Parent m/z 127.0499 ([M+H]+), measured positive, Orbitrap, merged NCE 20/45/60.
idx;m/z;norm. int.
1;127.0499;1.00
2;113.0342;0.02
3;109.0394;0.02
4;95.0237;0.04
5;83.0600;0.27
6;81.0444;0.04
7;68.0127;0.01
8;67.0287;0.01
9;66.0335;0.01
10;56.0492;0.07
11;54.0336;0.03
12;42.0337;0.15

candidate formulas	C5H6N2O2 (-2.4 ppm)
formula	C5H6N2O2
smiles	c1ncc(C(=O)O)n1C
name	1-methyl-1H-imidazole-5-carboxylic acid
